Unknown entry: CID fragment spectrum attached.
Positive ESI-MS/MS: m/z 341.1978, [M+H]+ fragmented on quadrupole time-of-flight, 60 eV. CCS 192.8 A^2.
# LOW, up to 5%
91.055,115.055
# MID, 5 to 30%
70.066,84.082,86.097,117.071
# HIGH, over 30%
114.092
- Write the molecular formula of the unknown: C19H24N4O2
- What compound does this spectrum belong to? N-{1-[2-(morpholin-4-yl)ethyl]-1H-pyrazol-4-yl}-1-phenylcyclopropane-1-carboxamide
- What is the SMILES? O=C(Nc1cnn(CCN2CCOCC2)c1)C1(c2ccccc2)CC1
